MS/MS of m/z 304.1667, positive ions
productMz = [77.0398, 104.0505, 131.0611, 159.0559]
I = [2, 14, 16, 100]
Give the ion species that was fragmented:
[M+H]+
So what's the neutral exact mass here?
303.1583
Possible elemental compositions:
C14H26NO4P (-1.7 ppm), C15H26ClNO3 (-2.3 ppm), C16H21N3O3 (+3.7 ppm), C10H23F2N3O5 (-3.8 ppm), C10H22N7O2P (+7.1 ppm); 22 CHNOPSFCl formulas within 10 ppm
Proposed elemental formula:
C16H21N3O3
What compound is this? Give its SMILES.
Cc1cc(C(=O)N2CCCC(OCCO)C2)c2n[nH]cc2c1
MS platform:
Bruker timsTOF Pro 2
Energy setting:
40 eV
